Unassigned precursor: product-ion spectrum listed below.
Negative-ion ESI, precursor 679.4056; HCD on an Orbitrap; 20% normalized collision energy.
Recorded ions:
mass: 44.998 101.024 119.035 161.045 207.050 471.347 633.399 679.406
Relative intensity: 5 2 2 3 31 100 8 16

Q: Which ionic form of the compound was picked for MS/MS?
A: [M+HCOO]-
Q: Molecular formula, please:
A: C36H58O9
Q: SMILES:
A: CC1(C)CCC2(C(=O)OC3OC(CO)C(O)C(O)C3O)CCC3(C)C(=CCC4C5(C)CCC(O)C(C)(CO)C5CCC43C)C2C1
